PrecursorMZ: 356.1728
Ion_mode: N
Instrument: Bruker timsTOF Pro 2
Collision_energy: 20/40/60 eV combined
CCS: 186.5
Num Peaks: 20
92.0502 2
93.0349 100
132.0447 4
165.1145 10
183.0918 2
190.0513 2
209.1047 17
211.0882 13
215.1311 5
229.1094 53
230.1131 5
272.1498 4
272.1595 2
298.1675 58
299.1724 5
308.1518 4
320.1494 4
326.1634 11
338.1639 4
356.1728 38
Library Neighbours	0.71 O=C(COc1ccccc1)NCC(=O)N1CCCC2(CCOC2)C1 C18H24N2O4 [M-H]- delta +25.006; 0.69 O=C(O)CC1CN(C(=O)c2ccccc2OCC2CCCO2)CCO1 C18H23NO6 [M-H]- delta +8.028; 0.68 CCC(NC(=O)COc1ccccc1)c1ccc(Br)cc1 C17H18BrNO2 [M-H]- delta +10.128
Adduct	[M-H]-
Formula	C18H23N5O3
Fragments	338.1639 C18H20N5O2-; 326.1634 C17H20N5O2-; 298.1675 C16H20N5O-; 272.1498 C14H18N5O-; 165.1145 C8H13N4-; 132.0447 C8H6NO-; 93.0349 C6H5O-
Groups	amide; benzene ring; piperazine; pyrazole
Smiles	c1c(N2CCN(C(=O)CNC(=O)COc3ccccc3)CC2)cnn1C
